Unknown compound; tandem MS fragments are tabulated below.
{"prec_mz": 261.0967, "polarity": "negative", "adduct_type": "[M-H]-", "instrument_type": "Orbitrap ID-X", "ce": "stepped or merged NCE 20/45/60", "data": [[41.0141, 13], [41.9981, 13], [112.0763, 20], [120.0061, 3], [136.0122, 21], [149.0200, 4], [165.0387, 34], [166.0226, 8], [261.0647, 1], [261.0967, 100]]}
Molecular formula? C10H13F3N4O
Which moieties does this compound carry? amide; trifluoromethyl
Structure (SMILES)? O=C(NCc1nc(C(F)(F)F)n[nH]1)C1CCCC1
